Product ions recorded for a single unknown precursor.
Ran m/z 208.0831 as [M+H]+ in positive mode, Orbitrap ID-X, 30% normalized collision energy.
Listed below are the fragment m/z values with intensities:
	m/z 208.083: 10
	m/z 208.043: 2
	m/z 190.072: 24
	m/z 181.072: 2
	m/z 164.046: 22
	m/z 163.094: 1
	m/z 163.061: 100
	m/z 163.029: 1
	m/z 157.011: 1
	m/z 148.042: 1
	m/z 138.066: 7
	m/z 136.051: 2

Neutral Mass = 207.0756
Precursor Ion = C8H10N5O2+
Neutral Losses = H2O (water) to 190.072
Formula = C8H9N5O2
Rdbe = 7
Groups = carboxylic acid, pyrazole
Smiles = Cc1nn(C)c(-n2cncn2)c1C(=O)O
Name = 1,3-dimethyl-5-(1H-1,2,4-triazol-1-yl)-1H-pyrazole-4-carboxylic acid
